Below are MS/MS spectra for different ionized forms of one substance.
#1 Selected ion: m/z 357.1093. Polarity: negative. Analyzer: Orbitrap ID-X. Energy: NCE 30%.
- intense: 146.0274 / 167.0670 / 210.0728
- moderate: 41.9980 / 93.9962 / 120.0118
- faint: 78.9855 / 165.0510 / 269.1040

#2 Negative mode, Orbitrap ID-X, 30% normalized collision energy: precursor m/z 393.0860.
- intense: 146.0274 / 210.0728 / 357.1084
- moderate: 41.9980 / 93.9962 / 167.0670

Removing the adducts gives 358.1166 from 357.1093 as [M-H]-, 358.1166 from 393.0860 as [M+Cl]-.
1. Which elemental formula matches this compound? C16H20F2N2O3S
2. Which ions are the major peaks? from the [M-H]- precursor, 167.0670 C10H9F2-, 146.0274 C5H8NO2S-, 120.0118 C3H6NO2S-, 93.9962 CH4NO2S-, 41.9980 CNO-
3. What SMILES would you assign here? CC1(c2ccc(F)c(F)c2)CC1C(=O)NC1CC(NS(C)(=O)=O)C1
